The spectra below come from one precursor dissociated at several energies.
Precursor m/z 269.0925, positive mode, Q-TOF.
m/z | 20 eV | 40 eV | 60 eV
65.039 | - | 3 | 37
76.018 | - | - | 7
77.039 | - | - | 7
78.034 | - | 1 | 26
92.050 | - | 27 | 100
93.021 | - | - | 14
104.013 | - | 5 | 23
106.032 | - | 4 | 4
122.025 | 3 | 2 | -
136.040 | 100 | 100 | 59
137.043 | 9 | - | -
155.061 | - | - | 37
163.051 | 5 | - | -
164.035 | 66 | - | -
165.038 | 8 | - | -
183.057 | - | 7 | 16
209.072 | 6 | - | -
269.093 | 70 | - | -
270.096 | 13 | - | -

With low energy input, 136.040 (C7H6NO2+) is the prominent product ion; with high energy input, 92.050 (C6H6N+) is.
adduct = [M+H-NH3]+
formula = C15H15N3O3
smiles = O=C(NC1CCCN(c2cccnc2)C1=O)c1ccco1
